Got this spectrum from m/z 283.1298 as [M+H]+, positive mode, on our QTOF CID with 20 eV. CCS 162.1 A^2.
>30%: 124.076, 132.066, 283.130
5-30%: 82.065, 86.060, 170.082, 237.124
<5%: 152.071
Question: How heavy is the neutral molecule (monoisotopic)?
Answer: 282.1216
Question: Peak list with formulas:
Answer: 237.124 C12H17N2O3+, 170.082 C8H12NO3+, 132.066 C5H10NO3+, 124.076 C7H10NO+, 86.060 C4H8NO+
Question: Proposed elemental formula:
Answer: C13H18N2O5
Question: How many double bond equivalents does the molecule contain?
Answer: 6
Question: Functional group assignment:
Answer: carboxylic acid, amide, morpholine
Question: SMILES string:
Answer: Cc1noc(C)c1C(C)C(=O)N1CCOCC1C(=O)O
